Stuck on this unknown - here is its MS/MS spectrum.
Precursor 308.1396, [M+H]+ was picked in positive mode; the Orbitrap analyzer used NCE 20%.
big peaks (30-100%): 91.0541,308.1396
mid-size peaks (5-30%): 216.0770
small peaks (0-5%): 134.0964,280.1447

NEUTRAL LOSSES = C7H8 (toluene) to 216.0770
FORMULA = C18H17N3O2
SMILES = O=C1CN(c2nc3ccccc3o2)CCN1Cc1ccccc1
